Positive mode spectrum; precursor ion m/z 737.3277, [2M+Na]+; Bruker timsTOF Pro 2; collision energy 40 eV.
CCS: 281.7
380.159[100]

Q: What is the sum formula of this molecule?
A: C19H23N3O4
